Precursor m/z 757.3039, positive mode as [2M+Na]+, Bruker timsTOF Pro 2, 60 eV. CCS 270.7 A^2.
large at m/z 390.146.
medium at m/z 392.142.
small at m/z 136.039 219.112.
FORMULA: C17H25N3O4S
PRECURSOR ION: C34H50N6NaO8S2+
SMILES: COc1ccc(C(=O)N2CCCC(S(=O)(=O)NC3CCCC3)C2)cn1
